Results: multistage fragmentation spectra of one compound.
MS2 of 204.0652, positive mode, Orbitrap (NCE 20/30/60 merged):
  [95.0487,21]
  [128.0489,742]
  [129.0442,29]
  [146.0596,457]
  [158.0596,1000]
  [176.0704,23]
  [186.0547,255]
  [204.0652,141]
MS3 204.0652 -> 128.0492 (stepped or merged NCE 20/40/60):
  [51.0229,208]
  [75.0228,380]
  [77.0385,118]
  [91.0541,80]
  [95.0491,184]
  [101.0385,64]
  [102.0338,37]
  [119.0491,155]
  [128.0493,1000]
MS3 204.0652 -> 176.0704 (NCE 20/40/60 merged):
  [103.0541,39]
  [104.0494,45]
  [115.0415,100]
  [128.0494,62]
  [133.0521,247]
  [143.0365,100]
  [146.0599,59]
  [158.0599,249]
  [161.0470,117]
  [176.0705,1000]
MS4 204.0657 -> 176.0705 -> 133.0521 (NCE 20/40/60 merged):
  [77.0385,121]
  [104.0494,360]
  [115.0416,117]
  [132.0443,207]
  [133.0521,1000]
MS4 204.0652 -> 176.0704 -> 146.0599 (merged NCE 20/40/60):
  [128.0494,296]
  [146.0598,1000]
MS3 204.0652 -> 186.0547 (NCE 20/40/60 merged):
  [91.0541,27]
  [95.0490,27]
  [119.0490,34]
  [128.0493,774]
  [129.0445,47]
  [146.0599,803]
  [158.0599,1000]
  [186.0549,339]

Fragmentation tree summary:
C11H10NO3+ -(C2H4O3)-> C9H6N+
C11H10NO3+ -(CO)-> C10H10NO2+ -(C2H3O)-> C8H7NO+
C11H10NO3+ -(CO)-> C10H10NO2+ -(CH2O)-> C9H8NO+
C11H10NO3+ -(H2O)-> C11H8NO2+
{"adduct": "[M+H]+", "formula": "C11H9NO3", "smiles": "OC(=O)Cn1ccc2ccccc2c1=O", "name": "2-(1-OXOISOQUINOLIN-2(1H)-YL)ACETIC ACID"}
